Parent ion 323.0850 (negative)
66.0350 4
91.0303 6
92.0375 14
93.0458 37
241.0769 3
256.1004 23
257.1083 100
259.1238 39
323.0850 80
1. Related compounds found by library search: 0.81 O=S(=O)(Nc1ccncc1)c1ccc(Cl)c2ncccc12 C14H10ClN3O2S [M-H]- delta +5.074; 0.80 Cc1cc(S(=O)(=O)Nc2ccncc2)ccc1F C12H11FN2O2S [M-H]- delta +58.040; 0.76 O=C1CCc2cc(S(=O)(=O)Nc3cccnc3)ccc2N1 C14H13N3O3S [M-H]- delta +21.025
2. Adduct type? [M-H]-
3. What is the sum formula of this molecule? C18H16N2O2S
4. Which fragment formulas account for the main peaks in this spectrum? 93.0458 C5H5N2-; 92.0375 C5H4N2-; 91.0303 C5H3N2-
5. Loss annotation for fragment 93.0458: C13H10O2S
6. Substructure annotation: sulfonamide; benzene ring; pyridine
7. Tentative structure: Cc1ccc(-c2ccc(S(=O)(=O)Nc3cccnc3)cc2)cc1
8. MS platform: Orbitrap ID-X, MSn scans merged into one pseudo-MS2
9. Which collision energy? NCE 20/40/60 merged
